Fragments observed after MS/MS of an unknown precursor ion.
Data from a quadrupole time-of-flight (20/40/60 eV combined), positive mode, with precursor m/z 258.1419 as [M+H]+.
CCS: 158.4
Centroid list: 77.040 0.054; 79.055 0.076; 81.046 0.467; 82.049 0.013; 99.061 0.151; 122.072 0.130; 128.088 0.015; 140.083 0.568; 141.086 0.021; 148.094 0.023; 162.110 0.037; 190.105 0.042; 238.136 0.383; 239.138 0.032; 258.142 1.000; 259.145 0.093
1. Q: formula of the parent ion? C12H18F2N3O+
2. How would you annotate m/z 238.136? C12H17FN3O+
3. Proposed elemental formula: C12H17F2N3O
4. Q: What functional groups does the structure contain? amide, pyrazole
5. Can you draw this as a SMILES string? CN(C(=O)Cn1cccn1)C1CCC(F)(F)CC1
